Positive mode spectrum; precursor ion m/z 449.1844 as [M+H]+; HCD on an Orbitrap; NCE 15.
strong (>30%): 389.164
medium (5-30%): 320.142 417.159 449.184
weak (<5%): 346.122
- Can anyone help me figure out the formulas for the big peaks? 417.159 C20H25N4O4S+; 389.164 C19H25N4O3S+; 320.142 C16H22N3O2S+
- State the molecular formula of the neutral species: C21H28N4O5S
- What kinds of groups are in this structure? ester; methoxy; sulfonamide; urea; benzene ring
- Proposed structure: C(C)(NC(=O)N1CCCN(C2=NS(=O)(=O)C(c3ccc(C)cc3)=C2C)CC1)C(=O)OC
- Which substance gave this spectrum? METHYL N-({4-[4-METHYL-5-(4-METHYLPHENYL)-1,1-DIOXIDO-3-ISOTHIAZOLYL]-1,4-DIAZEPAN-1-YL}CARBONYL)ALANINATE
